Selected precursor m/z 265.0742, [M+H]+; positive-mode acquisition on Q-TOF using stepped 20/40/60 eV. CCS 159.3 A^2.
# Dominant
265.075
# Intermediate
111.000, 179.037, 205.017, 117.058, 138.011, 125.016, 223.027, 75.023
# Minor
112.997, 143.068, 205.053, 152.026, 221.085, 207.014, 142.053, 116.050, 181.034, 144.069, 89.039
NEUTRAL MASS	264.0666
PRECURSOR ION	C13H14ClN2O2+
FRAGMENTS	223.027 C10H8ClN2O2+, 221.085 C12H14ClN2+, 205.053 C11H10ClN2+, 205.017 C10H6ClN2O+, 179.037 C9H8ClN2+, 125.016 C7H6Cl+, 111.000 C6H4Cl+, 75.023 C6H3+
NEUTRAL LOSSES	C3H6 (propene) to 223.027; CO2 (carbon dioxide) to 221.085
DIAGNOSTIC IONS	125.016 = chlorobenzyl
FORMULA	C13H13ClN2O2
RDBE	8
GROUPS	carboxylic acid; benzene ring; pyrazole; aryl chloride
SMILES	CC(C)c1c(C(=O)O)cnn1-c1cccc(Cl)c1
